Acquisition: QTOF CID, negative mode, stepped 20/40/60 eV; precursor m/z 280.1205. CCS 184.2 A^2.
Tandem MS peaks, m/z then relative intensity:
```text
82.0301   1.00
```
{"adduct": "[M-H]-", "precursor_ion": "C15H14N5O-", "formula": "C15H15N5O", "rdbe": "11", "groups": "pyridine; pyrimidine", "smiles": "Cc1cc(NCc2cc(C)on2)nc(-c2ccncc2)n1"}
